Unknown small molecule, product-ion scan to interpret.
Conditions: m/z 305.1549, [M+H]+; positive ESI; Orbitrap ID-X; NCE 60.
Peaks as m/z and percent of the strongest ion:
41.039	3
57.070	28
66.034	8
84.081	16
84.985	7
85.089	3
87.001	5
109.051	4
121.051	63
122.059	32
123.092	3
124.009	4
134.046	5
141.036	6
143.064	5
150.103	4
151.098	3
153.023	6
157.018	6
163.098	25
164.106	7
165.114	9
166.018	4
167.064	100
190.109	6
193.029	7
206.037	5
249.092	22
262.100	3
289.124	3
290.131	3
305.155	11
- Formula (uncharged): C14H20N6S
- Structure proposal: CC(C)Cc1cc(-c2nn3c(C(C)(C)C)nnc3s2)n[nH]1
